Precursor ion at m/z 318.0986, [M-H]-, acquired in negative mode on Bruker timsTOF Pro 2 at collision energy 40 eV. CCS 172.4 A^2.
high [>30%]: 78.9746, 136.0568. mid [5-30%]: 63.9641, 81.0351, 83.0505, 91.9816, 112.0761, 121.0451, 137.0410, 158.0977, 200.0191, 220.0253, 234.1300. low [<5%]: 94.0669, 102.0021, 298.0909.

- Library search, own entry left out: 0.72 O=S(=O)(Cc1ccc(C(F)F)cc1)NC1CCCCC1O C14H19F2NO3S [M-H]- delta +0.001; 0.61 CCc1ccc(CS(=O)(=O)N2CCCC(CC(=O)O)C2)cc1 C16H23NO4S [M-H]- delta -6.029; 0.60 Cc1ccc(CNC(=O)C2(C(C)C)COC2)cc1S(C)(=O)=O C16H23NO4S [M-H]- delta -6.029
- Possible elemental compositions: C14H19F2NO3S (+1.6 ppm), C8H20F2N5O2PS (+4.8 ppm), C9H14FN7O5 (+5.7 ppm), C11H19Cl2N7 (-6.3 ppm), C12H13N7O4 (+9.3 ppm); 56 CHNOPSFCl formulas within 10 ppm
- From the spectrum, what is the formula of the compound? C14H19F2NO3S
- What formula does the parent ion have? C14H18F2NO3S-
- Putative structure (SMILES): O=S(=O)(Cc1ccc(C(F)F)cc1)NCC1CCCC1O
